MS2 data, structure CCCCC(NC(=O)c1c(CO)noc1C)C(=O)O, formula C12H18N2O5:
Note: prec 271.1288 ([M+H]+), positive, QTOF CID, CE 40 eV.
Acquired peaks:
|m/e|Abundance|
|-----|-----|
|140.0351|433|
|135.0923|39|
|121.0400|57|
|110.0244|69|
|87.0935|22|
|86.0977|1000|
|68.0145|207|
Collision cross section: 162.5
